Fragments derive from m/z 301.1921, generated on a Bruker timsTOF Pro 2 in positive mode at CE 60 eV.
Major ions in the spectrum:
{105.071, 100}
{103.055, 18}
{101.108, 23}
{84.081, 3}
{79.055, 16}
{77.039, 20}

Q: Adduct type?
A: [M+H]+
Q: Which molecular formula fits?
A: C18H24N2O2
Q: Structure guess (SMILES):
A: CC(C(=O)N1CCCN(C(=O)C2CC2)CC1)c1ccccc1
Q: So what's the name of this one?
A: (2R)-1-(4-cyclopropanecarbonyl-1,4-diazepan-1-yl)-2-phenylpropan-1-one
